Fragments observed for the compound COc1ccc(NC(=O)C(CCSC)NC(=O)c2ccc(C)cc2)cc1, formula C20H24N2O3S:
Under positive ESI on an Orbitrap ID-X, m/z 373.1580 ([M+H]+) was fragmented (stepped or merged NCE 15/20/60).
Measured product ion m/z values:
strong (>30%): 119.049 [C8H7O+] 174.091 [C11H12NO+] 222.095 [C12H16NOS+] 250.090 [C13H16NO2S+]
medium (5-30%): 91.054 [C7H7+]
weak (<5%): 109.064 [C7H9O+]
